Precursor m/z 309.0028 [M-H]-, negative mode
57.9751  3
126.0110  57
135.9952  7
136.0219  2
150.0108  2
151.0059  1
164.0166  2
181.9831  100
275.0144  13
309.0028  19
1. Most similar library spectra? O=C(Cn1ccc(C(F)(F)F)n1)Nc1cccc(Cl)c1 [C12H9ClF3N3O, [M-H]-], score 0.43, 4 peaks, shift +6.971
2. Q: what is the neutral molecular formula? C14H12Cl2N2S
3. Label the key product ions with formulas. 181.9831 C8H5ClNS-; 126.0110 C6H5ClN-
4. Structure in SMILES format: Clc1ccc(NC(=S)NCc2cccc(Cl)c2)cc1
5. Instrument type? Orbitrap ID-X
6. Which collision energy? NCE 15/20/30/60 merged
